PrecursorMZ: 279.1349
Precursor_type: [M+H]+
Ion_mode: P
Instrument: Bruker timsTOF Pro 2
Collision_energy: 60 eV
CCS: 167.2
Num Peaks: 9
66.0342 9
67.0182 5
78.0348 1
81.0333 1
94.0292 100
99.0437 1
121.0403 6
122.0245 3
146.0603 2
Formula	C14H18N2O4
Smiles	CC(C)Oc1cccnc1C(=O)NC1CC(C(=O)O)C1
Name	(1s,3s)-3-[3-(propan-2-yloxy)pyridine-2-amido]cyclobutane-1-carboxylic acid
